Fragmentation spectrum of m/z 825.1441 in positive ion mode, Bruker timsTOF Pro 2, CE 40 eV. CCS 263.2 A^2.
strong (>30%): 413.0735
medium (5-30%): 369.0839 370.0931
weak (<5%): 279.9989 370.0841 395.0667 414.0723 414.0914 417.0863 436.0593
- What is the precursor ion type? [2M+H]+
- Formula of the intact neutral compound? C19H16N4O3S2
- how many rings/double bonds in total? 14
- Tentative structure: Cc1ccc(NC(=O)Cc2nc(Cn3nc(-c4cccs4)oc3=O)cs2)cc1
